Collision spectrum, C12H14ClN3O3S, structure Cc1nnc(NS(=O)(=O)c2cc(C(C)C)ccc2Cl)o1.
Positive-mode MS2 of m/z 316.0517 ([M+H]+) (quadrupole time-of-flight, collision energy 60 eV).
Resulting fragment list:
Tall: 115.055 91.055 125.016 117.070
Medium: 103.055 89.039 99.000 77.040 138.024
Short: 102.047 72.984 75.001 79.055
Collision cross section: 243.9
